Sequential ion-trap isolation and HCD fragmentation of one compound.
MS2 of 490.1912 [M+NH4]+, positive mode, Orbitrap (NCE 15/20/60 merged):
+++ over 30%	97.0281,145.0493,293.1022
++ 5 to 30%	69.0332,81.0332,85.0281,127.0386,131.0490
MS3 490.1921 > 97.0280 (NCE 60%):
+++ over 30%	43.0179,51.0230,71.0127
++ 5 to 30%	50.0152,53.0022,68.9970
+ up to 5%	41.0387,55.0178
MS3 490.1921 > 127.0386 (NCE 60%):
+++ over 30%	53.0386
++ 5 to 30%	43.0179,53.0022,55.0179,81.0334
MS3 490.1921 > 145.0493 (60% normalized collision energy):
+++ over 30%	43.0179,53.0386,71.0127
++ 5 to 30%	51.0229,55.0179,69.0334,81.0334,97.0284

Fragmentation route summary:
C21H32NO12+ -(C16H27NO10)-> C5H5O2+
C21H32NO12+ -(C15H25NO9)-> C6H7O3+
C21H32NO12+ -(C15H23NO8)-> C6H9O4+
FORMULA: C21H28O12
SMILES: c1cccc(C=CC(=O)OC2C(CO)OC(CO)(OC3OC(CO)C(O)C(O)C3O)C2O)c1
